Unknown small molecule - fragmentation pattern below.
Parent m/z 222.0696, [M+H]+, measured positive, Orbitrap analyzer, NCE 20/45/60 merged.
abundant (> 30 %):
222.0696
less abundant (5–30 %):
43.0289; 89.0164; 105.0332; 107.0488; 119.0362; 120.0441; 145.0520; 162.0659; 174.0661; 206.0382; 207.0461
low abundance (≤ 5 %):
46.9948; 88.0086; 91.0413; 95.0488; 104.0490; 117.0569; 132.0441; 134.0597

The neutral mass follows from [M+H]+ as 222.0696 - 1.0073 = 221.0623 Da.
5 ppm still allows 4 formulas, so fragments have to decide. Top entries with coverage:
C10H11N3OS +0.2 ppm, 100%
C9H13ClFNO2 +2.0 ppm, 20%
C8H13FNO3P +2.8 ppm, 28%
C7H12FN3O2S -5.0 ppm, 53%
For C10H11N3OS, m/z 162.0659 corresponds to C8H8N3O+; C7H12FN3O2S offers no such fragment.
Consensus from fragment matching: C10H11N3OS (+0.2 ppm error, RDBE 7).
Here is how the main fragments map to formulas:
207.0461 C9H9N3OS+, loss of a methyl radical (CH3)
206.0382 C9H8N3OS+, loss of CH4
174.0661 C9H8N3O+, loss of methanethiol (CH4S)
162.0659 C8H8N3O+, loss of C2H4S
107.0488 C7H7O+, loss of C3H5N3S
105.0332 C7H5O+, loss of C3H7N3S
46.9948 CH3S+, loss of C9H9N3O
Structural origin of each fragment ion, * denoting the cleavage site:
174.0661 *c1n[nH]c(-c2ccccc2OC)n1
162.0659 *Oc1ccccc1-c1nc(*)n[nH]1
107.0488 *c1ccccc1OC
105.0332 *c1ccccc1OC
All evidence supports C10H11N3OS with the connectivity COc1ccccc1-c1nc(SC)n[nH]1.
